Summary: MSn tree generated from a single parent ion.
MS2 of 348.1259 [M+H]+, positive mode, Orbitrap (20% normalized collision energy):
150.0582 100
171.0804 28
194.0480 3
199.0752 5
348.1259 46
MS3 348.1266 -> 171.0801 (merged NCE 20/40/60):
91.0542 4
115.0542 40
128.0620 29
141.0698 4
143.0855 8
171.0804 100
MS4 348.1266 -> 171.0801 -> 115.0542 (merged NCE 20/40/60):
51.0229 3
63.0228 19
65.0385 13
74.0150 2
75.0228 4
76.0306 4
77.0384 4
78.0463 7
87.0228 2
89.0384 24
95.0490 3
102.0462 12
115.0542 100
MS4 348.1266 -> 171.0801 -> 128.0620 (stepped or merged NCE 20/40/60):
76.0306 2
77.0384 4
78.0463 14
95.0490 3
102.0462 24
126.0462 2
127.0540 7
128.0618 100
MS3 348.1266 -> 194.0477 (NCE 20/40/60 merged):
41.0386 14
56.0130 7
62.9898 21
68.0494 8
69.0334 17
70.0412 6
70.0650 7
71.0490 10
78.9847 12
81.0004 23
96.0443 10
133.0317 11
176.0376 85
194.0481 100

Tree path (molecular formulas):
C18H22NO4S+ -(C6H11NO3S)-> C12H11O+ -(C3H4O)-> C9H7+
C18H22NO4S+ -(C6H11NO3S)-> C12H11O+ -(C2H3O)-> C10H8+
Question: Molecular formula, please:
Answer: C18H21NO4S
Question: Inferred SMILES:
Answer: CS(=O)(=O)C1CCN(C(=O)Cc2coc3cc4c(cc23)CCC4)C1
